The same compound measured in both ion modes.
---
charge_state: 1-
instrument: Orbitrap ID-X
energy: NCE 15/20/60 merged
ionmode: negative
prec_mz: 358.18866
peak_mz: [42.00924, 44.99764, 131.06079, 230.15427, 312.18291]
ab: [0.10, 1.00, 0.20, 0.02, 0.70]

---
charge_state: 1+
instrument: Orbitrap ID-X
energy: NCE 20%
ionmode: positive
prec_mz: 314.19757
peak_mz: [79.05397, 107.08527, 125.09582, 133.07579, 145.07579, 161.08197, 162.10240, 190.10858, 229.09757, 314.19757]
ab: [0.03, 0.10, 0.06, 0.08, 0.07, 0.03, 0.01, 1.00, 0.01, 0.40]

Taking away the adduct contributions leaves 313.1905 from 358.18866 as [M+HCOO]-; 313.1903 from 314.19757 as [M+H]+.
{"formula": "C17H23N5O", "fragments": "from the [M+H]+ precursor, 190.10858 C9H12N5+, 125.09582 C8H13O+, 107.08527 C8H11+", "smiles": "Cc1ccc(-n2nnnc2CNC(=O)CCC2CCCC2)cc1"}
